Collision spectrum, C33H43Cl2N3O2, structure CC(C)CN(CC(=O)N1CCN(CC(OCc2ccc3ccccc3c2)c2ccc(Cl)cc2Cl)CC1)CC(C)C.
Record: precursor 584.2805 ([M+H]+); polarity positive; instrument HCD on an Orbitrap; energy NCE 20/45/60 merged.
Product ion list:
<mz_array>142.159 86.096 100.112 141.070 57.070 584.281</mz_array>
<intensity_array>100 24 19 17 16 4</intensity_array>
<annotation>"C9H20N+" "C5H12N+" "C6H14N+" "C11H9+" "C4H9+" "C33H44Cl2N3O2+"</annotation>
